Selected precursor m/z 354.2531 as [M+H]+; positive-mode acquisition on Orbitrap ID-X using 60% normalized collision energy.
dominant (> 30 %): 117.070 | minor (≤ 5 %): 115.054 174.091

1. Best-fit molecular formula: C22H31N3O
2. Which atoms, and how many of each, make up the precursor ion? C22H32N3O+
3. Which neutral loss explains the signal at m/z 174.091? C11H20N2
4. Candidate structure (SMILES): CN(C(=O)NCC1(N)C2CC3CC(C2)CC1C3)C1Cc2ccccc2C1
